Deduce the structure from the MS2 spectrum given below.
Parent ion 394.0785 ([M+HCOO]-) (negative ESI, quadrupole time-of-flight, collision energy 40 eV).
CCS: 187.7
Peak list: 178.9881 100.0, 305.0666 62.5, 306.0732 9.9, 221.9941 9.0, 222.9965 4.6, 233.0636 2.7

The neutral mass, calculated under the [M+HCOO]- assumption, is 394.0785 - 44.9982 = 349.0803 Da.
Formula: C14H15ClF3N3O2, -0.5 ppm, RDBE 7 (one of 96 candidates at 10 ppm).
Explained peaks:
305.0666 C13H13ClF3N2O-, loss of C2H3NO3
221.9941 C8H4ClF3NO-, loss of C7H12N2O3
178.9881 C7H3ClF3-, loss of C8H13N3O4
Each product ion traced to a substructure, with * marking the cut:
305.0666 *NC1CCN(C(=O)c2cc(Cl)cc(C(F)(F)F)c2)CC1
221.9941 *N(*)C(=O)c1cc(Cl)cc(C(F)(F)F)c1
178.9881 *c1cc(Cl)cc(C(F)(F)F)c1
Output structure c1c(Cl)cc(C(=O)N2CCC(NC(N)=O)CC2)cc1C(F)(F)F, formula C14H15ClF3N3O2.
